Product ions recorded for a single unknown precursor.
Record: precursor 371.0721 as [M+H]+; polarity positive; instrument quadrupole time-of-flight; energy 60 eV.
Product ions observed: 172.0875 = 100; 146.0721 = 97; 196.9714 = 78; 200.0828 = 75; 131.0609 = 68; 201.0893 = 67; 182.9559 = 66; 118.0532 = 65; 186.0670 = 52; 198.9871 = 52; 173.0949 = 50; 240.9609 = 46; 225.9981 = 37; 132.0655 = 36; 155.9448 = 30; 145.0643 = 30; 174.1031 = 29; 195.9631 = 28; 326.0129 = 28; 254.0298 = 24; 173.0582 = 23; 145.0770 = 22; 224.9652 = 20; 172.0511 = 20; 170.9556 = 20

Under [M+H]+, neutral M equals 371.0721 - 1.0073 = 370.0648 Da.
The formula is C14H19BrN4O3 (+2.1 ppm, RDBE 7).
Fragment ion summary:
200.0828 C11H10N3O+, loss of C3H10BrNO2
196.9714 C7H6BrN2+, loss of C7H14N2O3
182.9559 C6H4BrN2+, loss of C8H16N2O3
131.0609 C8H7N2+, loss of C6H13BrN2O3
118.0532 C7H6N2+, loss of C7H14BrN2O3
Spectrum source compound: O=C(N)N1CCCN(c2ccc(Br)c(C(=O)OCC)n2)CC1, C14H19BrN4O3.
